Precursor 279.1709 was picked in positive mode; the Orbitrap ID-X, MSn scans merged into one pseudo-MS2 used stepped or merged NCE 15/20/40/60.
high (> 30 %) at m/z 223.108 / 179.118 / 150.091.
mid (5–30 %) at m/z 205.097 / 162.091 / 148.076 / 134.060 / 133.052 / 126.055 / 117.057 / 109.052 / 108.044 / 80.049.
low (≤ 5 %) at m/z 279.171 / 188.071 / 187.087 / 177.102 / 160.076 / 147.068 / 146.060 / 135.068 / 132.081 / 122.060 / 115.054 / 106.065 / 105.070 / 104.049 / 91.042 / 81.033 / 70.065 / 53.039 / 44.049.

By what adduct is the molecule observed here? [M+H]+. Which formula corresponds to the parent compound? C15H22N2O3. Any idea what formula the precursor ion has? C15H23N2O3+. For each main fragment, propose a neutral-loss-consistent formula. 223.108 C11H15N2O3+, 205.097 C11H13N2O2+, 179.118 C10H15N2O+, 150.091 C9H12NO+, 148.076 C9H10NO+, 126.055 C6H8NO2+, 109.052 C6H7NO+, 80.049 C5H6N+. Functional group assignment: carbamate; pyridine; piperidine. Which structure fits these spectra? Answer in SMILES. C1CC(c2cccc(=O)[nH]2)CN(C(=O)OC(C)(C)C)C1.
